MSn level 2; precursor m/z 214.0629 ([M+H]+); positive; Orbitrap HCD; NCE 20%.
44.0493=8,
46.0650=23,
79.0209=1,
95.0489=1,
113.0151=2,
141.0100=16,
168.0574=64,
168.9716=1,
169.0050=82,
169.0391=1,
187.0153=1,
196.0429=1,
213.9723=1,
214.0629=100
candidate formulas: C10H12ClNO2 (-0.2 ppm), C5H9F2N3O4 (-2.3 ppm), C6H10F3N3S (+4.1 ppm); 7 CHNOPSFCl formulas within 5 ppm
formula: C10H12ClNO2
fragments: 169.0050 C8H6ClO2+; 168.0574 C9H11ClN+; 46.0650 C2H8N+
smiles: CN(C)C(C(=O)O)c1ccccc1Cl
